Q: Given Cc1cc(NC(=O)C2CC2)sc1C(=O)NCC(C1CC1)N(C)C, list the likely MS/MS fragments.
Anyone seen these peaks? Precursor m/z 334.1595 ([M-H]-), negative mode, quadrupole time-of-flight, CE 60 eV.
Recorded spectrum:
[70.9970,22]; [108.0461,18] [C6H6NO-]; [111.0157,100] [C5H5NS-]; [124.0225,8] [C6H6NS-]; [140.0175,23] [C6H6NOS-]; [164.0164,4] [C8H6NOS-]; [178.0336,16] [C9H8NOS-]; [180.0485,18] [C9H10NOS-]
Ion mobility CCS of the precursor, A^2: 191.9
